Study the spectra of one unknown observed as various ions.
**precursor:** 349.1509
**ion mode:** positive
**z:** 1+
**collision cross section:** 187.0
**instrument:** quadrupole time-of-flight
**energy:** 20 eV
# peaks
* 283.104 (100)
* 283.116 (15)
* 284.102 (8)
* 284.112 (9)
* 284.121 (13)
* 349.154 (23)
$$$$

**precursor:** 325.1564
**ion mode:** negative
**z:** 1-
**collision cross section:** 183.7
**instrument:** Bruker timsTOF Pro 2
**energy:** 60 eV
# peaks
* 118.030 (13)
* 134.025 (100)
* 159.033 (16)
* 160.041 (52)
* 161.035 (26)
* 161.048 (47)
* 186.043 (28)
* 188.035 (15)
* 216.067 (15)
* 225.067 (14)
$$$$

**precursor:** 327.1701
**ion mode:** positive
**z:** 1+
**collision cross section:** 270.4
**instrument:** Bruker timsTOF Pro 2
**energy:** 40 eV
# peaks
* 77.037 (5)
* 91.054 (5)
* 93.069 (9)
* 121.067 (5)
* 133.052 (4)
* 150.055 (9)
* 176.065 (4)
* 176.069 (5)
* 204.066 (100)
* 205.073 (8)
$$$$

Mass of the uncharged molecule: 326.1617 from 349.1509 as [M+Na]+; 326.1637 from 325.1564 as [M-H]-; 326.1628 from 327.1701 as [M+H]+.
{"formula": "C19H22N2O3", "fragments": "from the [M+H]+ precursor, 205.073 C11H11NO3+, 204.066 C11H10NO3+, 150.055 C8H8NO2+, 93.069 C7H9+, 77.037 C6H5+", "smiles": "COc1ccc(NC(=O)C2CC3C=CC2C3)c(C(=O)NC2CC2)c1"}
